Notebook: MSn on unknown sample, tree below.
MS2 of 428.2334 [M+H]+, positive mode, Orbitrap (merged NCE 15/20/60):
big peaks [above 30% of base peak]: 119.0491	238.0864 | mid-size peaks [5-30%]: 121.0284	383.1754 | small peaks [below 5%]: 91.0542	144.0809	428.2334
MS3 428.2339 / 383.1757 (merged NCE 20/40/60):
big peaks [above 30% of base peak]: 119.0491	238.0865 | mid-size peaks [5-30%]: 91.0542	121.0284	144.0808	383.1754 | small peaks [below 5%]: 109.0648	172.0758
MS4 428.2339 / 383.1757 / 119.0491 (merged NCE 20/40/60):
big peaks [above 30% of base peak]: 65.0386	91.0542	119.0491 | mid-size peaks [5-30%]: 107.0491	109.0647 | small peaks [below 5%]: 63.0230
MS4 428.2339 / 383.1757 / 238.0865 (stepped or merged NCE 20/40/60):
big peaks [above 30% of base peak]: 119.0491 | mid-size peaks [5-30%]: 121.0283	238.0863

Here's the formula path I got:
C27H30N3O2+, minus C2H7N gives C25H23N2O2+, minus C17H16N2O gives C8H7O+
C27H30N3O2+, minus C2H7N gives C25H23N2O2+, minus C10H11N gives C15H12NO2+
1. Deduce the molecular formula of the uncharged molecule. C27H29N3O2
2. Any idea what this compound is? Mozavaptan
3. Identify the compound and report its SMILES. Cc1ccccc1C(=O)Nc1ccc(C(=O)N2CCCC(N(C)C)c3ccccc32)cc1
